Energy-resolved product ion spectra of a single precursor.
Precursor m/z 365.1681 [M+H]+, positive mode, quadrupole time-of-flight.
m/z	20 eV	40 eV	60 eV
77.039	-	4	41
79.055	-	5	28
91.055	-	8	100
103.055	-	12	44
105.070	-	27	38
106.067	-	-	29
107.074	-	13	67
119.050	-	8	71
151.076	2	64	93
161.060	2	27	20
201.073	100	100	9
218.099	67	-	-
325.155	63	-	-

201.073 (C10H11F2O2+) dominates at low energy and 91.055 (C7H7+) at high energy.
{"fragments": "325.155 C19H21N2O3+, 218.099 C10H14F2NO2+, 201.073 C10H11F2O2+, 105.070 C8H9+, 103.055 C8H7+, 91.055 C7H7+, 79.055 C6H7+, 77.039 C6H5+", "formula": "C19H22F2N2O3", "name": "3-{2-[4-(difluoromethoxy)-3-methoxyphenyl]ethyl}-1-(2,4-dimethylphenyl)urea", "smiles": "COc1cc(CCNC(=O)Nc2ccc(C)cc2C)ccc1OC(F)F"}
